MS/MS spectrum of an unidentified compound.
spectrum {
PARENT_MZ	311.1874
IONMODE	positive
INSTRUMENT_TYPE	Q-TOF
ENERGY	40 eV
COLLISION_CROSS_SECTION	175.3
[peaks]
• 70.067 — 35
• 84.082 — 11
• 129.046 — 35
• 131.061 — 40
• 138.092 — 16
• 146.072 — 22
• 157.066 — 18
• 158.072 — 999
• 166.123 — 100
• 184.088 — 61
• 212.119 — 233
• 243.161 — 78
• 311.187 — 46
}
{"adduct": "[M+H]+", "neutral_mass": "310.1794", "precursor_ion": "C18H23N4O+", "fragments": "212.119 C13H14N3+, 166.123 C10H16NO+, 158.072 C9H8N3+", "formula": "C18H22N4O", "rdbe": "10", "groups": "amide, benzene ring, piperidine, pyrimidine", "smiles": "CN(C(=O)C1CC1)C1CCN(c2ncnc3ccccc23)CC1"}
